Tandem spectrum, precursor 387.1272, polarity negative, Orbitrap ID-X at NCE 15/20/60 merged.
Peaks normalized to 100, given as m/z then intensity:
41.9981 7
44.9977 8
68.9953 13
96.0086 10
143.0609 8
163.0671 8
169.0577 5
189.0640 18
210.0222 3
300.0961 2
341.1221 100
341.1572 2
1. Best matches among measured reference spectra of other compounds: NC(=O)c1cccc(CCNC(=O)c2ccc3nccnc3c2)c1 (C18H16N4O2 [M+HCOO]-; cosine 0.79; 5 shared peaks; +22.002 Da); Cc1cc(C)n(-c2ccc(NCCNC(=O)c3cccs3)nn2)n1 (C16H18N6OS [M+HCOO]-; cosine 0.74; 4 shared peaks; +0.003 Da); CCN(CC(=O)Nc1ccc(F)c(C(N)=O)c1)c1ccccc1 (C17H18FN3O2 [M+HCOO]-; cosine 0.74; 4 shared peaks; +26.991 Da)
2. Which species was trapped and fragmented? [M+HCOO]-
3. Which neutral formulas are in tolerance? C13H14N10O2 (-3.3 ppm), C15H17F3N4O2 (-4.0 ppm), C7H19ClF4N8O (-4.8 ppm); 35 CHNOPSFCl formulas within 5 ppm
4. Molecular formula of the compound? C15H17F3N4O2
5. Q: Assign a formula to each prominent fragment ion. 341.1221 C15H16F3N4O2-; 189.0640 C8H8F3N2-; 68.9953 CF3-
6. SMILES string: Cc1cc(CNC(=O)Cn2nc(C(F)(F)F)c3c2CCCC3)on1
7. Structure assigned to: N-[(3-methyl-1,2-oxazol-5-yl)methyl]-2-[3-(trifluoromethyl)-4,5,6,7-tetrahydro-1H-indazol-1-yl]acetamide
